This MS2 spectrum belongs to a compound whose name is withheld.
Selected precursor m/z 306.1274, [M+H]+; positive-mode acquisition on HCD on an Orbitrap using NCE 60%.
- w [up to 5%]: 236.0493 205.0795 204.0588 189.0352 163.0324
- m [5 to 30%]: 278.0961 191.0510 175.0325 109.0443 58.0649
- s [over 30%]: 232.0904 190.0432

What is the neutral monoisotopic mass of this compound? 305.1198. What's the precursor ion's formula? C15H20N3O2S+. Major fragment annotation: 278.0961 C13H16N3O2S+; 232.0904 C12H14N3S+; 191.0510 C9H9N3S+; 190.0432 C9H8N3S+; 189.0352 C9H7N3S+; 175.0325 C9H7N2S+; 163.0324 C8H7N2S+; 58.0649 C3H8N+. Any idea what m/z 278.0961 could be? C13H16N3O2S+. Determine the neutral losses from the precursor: C2H4 (ethylene) to 278.0961; C3H6O2 (C3H6O2 (methyl acetate or propionic acid)) to 232.0904. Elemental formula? C15H19N3O2S. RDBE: 8. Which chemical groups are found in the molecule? ester; aniline nitrogen; thiophene; pyrimidine. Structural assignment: N(CCC)c1ncnc2sc3c(c12)C(C(=O)OCC)CC3.
